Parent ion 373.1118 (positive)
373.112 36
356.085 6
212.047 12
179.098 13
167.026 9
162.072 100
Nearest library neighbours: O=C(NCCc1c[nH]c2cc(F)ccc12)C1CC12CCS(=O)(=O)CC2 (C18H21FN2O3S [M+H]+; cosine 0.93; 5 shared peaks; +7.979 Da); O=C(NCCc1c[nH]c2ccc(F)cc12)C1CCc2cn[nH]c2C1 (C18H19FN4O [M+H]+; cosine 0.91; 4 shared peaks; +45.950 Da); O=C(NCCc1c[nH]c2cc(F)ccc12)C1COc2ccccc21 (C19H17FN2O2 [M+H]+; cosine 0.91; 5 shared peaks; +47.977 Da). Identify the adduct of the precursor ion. [M+H]+. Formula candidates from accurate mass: C20H18ClFN2O2 (+1.2 ppm), C11H22F5N2O2PS (-3.9 ppm), C11H20N2O12 (+7.8 ppm), C14H25FO6S2 (-8.4 ppm); 134 CHNOPSFCl formulas within 10 ppm. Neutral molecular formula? C20H18ClFN2O2. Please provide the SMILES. O=C(Cc1cc(Cl)cc2c1OCC2)NCCc1c[nH]c2cc(F)ccc12. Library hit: 2-(5-chloro-2,3-dihydro-1-benzofuran-7-yl)-N-[2-(6-fluoro-1H-indol-3-yl)ethyl]acetamide. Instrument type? Bruker timsTOF Pro 2. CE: 20 eV. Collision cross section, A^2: 177.8.
